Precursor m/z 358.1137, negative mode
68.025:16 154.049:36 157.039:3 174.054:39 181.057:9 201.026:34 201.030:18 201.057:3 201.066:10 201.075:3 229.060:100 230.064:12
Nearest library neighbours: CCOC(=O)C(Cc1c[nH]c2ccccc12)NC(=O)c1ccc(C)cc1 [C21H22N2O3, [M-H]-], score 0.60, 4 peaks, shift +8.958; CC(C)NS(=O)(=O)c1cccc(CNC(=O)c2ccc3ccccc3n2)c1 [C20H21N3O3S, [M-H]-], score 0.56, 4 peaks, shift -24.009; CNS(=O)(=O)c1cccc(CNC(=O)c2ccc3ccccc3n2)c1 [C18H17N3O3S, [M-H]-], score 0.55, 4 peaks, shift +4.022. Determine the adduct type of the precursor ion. [M+HCOO]-. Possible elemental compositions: C8H20FN7OS2 (+0.1 ppm), C13H14F3N5O (+1.4 ppm), C12H18F3NO5 (+5.7 ppm), C10H15N7O5 (+6.5 ppm); 37 CHNOPSFCl formulas within 10 ppm. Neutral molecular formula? C13H14F3N5O. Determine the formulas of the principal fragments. 229.060 C10H8F3N2O-; 174.054 C8H7F3N-; 68.025 C2H2N3-. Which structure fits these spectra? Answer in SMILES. OC1(Cn2ccnn2)CCN(c2ccc(C(F)(F)F)cn2)C1. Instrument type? Bruker timsTOF Pro 2. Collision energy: 40 eV. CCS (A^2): 188.6.
